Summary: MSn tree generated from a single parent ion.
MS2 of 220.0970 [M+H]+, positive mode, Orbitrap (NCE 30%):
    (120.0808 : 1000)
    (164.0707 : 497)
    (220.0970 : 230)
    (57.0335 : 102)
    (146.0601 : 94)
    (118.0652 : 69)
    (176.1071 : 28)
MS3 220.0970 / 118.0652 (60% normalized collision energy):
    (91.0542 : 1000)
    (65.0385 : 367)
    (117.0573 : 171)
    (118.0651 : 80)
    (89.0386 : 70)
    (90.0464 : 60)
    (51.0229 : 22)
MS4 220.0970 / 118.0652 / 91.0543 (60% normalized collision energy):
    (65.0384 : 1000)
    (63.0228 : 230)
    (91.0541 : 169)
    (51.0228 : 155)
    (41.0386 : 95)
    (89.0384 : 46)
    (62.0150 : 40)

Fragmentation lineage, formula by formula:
C12H14NO3+, minus C4H6O3 gives C8H8N+, minus CHN gives C7H7+
Formula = C12H13NO3
Smiles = c1cc2c(cc1C(=O)O)CCN2C(=O)CC
